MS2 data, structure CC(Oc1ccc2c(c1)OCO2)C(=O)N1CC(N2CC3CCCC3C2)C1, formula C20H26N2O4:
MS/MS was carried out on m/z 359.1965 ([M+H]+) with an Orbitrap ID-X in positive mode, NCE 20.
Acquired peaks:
S [>30%]: 359.1979 [C20H27N2O4+]; 150.1276 [C10H16N+] | M [5-30%]: 124.1119 [C8H14N+]; 138.1276 [C9H16N+]; 341.1867 [C20H25N2O3+]; 137.1198 [C9H15N+]; 204.0657 [C11H10NO3+]; 230.0816 [C13H12NO3+]
